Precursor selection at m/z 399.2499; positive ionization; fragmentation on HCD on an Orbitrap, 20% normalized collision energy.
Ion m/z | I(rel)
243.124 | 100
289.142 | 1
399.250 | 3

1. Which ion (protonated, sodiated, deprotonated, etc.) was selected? [M+H]+
2. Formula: C21H30N6O2
3. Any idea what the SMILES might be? CC(=O)N1CCC(CN(C)C(=O)c2cn(-c3nc(C)cc(C)n3)nc2C(C)C)C1
